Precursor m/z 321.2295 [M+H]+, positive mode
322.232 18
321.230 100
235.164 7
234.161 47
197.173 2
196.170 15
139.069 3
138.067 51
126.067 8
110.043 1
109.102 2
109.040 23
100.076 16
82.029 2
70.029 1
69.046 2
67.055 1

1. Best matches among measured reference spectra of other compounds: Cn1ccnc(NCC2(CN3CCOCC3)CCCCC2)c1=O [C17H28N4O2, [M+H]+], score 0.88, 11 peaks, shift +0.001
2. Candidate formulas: C14H29FN4O3 (-0.5 ppm), C10H28N10S (+1.0 ppm), C17H28N4O2 (+3.1 ppm); 12 CHNOPSFCl formulas within 10 ppm
3. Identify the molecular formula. C17H28N4O2
4. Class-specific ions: 100.076 = methylene-morpholinium
5. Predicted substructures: methoxy; tertiary amine; morpholine; pyrimidine
6. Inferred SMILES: COc1ccnc(NCC2(CN3CCOCC3)CCCCC2)n1
7. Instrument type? Bruker timsTOF Pro 2
8. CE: stepped 20/40/60 eV
9. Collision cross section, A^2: 175.8
